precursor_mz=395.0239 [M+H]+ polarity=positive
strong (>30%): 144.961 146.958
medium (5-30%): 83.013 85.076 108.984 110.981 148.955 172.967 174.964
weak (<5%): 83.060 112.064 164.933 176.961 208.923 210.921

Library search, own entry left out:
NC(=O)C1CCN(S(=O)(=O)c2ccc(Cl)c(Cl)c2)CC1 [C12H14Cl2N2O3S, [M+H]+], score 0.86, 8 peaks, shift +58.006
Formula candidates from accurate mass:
C14H16Cl2N2O5S (+2.3 ppm), C10H14ClF2N2O8P (+5.6 ppm), C25H8ClFO2 (-7.8 ppm), C11H15F4N2O3PS2 (-8.0 ppm); 239 CHNOPSFCl formulas within 10 ppm
Top-ranked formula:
C14H16Cl2N2O5S
Structure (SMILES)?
CC(C(=O)O)C(=O)N1CCN(S(=O)(=O)c2cc(Cl)ccc2Cl)CC1
Instrument:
Bruker timsTOF Pro 2
CE:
60 eV
CCS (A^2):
182.5
